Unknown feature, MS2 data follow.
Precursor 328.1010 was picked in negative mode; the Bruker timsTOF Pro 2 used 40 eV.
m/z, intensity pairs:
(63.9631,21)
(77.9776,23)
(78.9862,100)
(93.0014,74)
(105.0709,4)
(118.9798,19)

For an [M-H]- ion, the uncharged species has mass 328.1010 + 1.0073 = 329.1083 Da.
Mass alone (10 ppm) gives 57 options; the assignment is C18H19NO3S, error -0.9 ppm, RDBE 10.
Here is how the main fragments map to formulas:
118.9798 C3H3O3S-, loss of C15H15N
105.0709 C8H9-, loss of C10H9NO3S
93.0014 C2H5O2S-, loss of C16H13NO
78.9862 CH3O2S-, loss of C17H15NO
77.9776 CH2O2S-, loss of C17H16NO
63.9631 O2S-, loss of C18H18NO
Portions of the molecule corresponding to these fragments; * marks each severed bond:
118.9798 *C(=O)CS(C)(=O)=O
93.0014 *CS(C)(=O)=O
78.9862 *S(C)(=O)=O
77.9776 *S(C)(=O)=O
These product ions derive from CS(=O)(=O)CC(=O)N1Cc2ccccc2CC1c1ccccc1, molecular formula C18H19NO3S.
Stereo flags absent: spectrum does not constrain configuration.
